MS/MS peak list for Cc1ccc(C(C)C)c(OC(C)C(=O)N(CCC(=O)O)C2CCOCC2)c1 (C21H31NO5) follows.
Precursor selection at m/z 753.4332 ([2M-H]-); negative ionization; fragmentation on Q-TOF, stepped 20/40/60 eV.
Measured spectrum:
tall (30-100%): m/z 376.2140 [C21H30NO5-]	149.0976 [C10H13O-]
medium (5-30%): m/z 304.1919 [C18H26NO3-]	232.1711 [C15H22NO-]
